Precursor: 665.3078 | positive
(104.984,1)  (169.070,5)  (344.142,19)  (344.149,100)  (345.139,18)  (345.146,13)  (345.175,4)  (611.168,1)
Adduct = [2M+Na]+
Formula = C18H19N5O
Fragments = 344.149 C18H19N5NaO+
Instrument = Bruker timsTOF Pro 2
Collision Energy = 60 eV
Ccs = 267.7
